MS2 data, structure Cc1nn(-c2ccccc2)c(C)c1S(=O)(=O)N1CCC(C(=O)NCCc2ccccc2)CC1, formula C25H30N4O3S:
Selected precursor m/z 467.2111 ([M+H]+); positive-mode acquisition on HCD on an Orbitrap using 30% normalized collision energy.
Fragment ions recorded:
82.0648[105] = C5H8N+
105.0695[612] = C8H9+
112.0753[53] = C6H10NO+
173.1071[412] = C11H13N2+
197.0841[137]
215.1543[96] = C14H19N2+
235.0536[589] = C11H11N2O2S+
267.1161[84] = C13H19N2O2S+
295.1114[999] = C14H19N2O3S+
318.1273[208] = C16H20N3O2S+
346.1220[154] = C17H20N3O3S+
467.2120[58] = C25H31N4O3S+
